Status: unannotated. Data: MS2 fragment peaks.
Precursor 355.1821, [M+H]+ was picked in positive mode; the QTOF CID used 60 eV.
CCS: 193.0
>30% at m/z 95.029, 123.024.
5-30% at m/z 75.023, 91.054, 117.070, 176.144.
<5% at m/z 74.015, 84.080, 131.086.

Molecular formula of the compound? C21H23FN2O2. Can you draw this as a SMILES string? C1CC(Cc2ccccc2)CCN1C(=O)CNC(=O)c1ccc(F)cc1.
